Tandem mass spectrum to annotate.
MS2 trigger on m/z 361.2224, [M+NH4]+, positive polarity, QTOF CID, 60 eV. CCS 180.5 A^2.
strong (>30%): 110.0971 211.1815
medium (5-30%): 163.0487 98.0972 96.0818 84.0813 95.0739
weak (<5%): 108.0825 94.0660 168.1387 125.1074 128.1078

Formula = C19H25N3O3
Smiles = O=c1c2ccccc2nc(N2CCC3(CCCCO3)CC2)n1CCO
